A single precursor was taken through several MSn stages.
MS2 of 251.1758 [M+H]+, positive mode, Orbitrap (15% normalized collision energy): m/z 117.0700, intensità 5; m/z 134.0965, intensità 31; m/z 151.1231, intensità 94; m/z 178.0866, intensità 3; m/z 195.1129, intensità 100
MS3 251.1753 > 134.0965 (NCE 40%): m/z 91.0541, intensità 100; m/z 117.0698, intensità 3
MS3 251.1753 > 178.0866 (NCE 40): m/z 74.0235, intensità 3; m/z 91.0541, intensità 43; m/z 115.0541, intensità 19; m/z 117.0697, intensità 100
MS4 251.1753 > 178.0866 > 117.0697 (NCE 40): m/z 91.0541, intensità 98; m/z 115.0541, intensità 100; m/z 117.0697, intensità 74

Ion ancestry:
C14H23N2O2+ -(C5H11NO2)-> C9H12N+
C14H23N2O2+ -(C4H11N)-> C10H12NO2+ -(CH3NO2)-> C9H9+
formula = C14H22N2O2
smiles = C(C)(C)(C)OC(=O)NC(CN)Cc1ccccc1
